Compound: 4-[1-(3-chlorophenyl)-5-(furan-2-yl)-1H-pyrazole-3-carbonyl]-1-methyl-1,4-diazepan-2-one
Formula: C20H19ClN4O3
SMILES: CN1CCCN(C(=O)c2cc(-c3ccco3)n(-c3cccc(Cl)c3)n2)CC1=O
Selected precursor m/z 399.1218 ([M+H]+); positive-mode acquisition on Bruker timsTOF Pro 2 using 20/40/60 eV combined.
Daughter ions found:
106.029 3 C6H4NO+
179.061 18 C12H7N2+
180.068 10
208.064 14
236.059 2
270.044 3 C14H9ClN3O+
271.028 100
284.060 5 C15H11ClN3O+
289.038 2
328.086 10 C17H15ClN3O2+
342.102 3 C18H17ClN3O2+
355.133 3 C19H20ClN4O+
371.127 5 C19H20ClN4O2+
399.123 94 C20H20ClN4O3+
Ion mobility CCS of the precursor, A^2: 192.2
